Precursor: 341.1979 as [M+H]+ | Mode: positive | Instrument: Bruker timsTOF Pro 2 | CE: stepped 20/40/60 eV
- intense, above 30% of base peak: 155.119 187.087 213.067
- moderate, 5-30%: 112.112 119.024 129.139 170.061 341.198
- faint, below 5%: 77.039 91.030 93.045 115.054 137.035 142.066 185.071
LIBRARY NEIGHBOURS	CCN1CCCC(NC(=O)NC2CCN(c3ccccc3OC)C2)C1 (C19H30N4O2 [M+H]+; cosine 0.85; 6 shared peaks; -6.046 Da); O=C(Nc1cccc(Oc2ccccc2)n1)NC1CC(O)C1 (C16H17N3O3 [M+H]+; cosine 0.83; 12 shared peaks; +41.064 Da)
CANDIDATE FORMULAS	C12H24N10S (0.0 ppm), C19H24N4O2 (+2.1 ppm), C17H29N2O3P (-2.8 ppm), C12H21FN10O (+6.6 ppm); 39 CHNOPSFCl formulas within 10 ppm
FORMULA	C19H24N4O2
FRAGMENTS	213.067 C12H9N2O2+; 187.087 C11H11N2O+; 155.119 C8H15N2O+
SMILES	CN(C)C1CC(CNC(=O)Nc2cccc(Oc3ccccc3)n2)C1
